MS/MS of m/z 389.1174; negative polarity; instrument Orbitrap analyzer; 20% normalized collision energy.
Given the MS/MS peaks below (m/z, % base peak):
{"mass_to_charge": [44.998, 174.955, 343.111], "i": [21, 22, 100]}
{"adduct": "[M+HCOO]-", "formula": "C18H20N2O3S", "precursor_ion": "C19H21N2O5S-", "fragments": "343.111 C18H19N2O3S-", "neutral_losses": "CH2O2 (formic acid from the adduct) to 343.111", "rdbe": "10", "groups": "amide; lactam; benzene ring; thiophene", "smiles": "CN1C(=O)C(C)(C)COc2ccc(NC(=O)Cc3cccs3)cc21"}
